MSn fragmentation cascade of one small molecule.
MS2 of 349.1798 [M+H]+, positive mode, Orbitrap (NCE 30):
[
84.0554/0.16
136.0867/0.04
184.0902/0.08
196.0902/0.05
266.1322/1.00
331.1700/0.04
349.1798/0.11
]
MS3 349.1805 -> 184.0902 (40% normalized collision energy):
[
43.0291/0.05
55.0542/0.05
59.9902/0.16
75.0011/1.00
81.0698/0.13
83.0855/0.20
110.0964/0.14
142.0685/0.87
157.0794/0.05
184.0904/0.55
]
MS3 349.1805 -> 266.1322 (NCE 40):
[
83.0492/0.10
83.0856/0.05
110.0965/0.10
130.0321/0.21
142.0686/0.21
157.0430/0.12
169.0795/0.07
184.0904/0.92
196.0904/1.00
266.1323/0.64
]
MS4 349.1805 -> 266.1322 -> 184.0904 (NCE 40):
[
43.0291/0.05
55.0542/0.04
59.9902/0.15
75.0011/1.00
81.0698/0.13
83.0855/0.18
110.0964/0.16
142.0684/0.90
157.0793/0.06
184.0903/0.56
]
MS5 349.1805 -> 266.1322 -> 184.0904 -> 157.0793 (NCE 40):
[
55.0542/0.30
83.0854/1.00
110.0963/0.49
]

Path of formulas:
C16H25N6OS+ -(C8H11N3O)-> C8H14N3S+
C16H25N6OS+ -(C3H5N3)-> C13H20N3OS+ -(C5H6O)-> C8H14N3S+ -(CHN)-> C7H13N2S+
{"formula": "C16H24N6OS", "smiles": "Cn1ncnc1C1(O)CCN(c2nc(C3CCCCC3)ns2)CC1"}
